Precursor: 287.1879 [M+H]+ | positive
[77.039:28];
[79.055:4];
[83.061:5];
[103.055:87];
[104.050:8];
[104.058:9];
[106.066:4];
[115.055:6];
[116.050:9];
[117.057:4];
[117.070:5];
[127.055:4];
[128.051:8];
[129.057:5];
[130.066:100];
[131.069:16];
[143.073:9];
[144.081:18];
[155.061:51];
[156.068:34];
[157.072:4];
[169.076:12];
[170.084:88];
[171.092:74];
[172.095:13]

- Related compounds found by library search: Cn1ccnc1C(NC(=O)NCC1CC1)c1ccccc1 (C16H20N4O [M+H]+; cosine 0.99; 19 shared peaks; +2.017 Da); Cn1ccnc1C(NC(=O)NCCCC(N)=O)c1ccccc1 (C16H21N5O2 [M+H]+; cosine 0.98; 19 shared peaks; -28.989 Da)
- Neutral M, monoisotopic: 286.1794
- Which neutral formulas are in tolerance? C14H27N2O2P (-1.4 ppm), C8H24ClFN8 (+3.4 ppm), C10H24F2N4O3 (-3.6 ppm), C16H22N4O (+4.4 ppm), C11H22F4N4 (+9.0 ppm); 11 CHNOPSFCl formulas within 10 ppm
- what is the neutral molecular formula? C16H22N4O
- Any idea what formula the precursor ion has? C16H23N4O+
- What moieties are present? urea, benzene ring, imidazole
- Structural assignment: n1(C)ccnc1C(NC(=O)NCC(C)C)c1ccccc1
- Name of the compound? 1-[(1-methyl-1H-imidazol-2-yl)(phenyl)methyl]-3-(2-methylpropyl)urea
- MS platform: Bruker timsTOF Pro 2
- Collision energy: 60 eV
- CCS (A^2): 170.3
